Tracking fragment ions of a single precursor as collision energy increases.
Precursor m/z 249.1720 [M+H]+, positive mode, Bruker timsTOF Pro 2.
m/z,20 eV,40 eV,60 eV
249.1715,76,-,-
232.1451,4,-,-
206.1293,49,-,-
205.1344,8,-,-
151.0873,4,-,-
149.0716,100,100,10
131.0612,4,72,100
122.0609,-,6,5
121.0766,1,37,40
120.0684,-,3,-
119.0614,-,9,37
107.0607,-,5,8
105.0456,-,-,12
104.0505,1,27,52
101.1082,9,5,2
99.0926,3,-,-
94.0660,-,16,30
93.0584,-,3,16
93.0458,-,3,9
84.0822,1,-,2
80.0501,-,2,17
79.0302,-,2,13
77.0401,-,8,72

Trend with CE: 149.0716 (C8H9N2O+) dominant early, 131.0612 (C8H7N2+) dominant late.
1. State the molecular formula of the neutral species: C13H20N4O
2. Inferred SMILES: CC(C)c1ncncc1C(=O)N1CCCNCC1
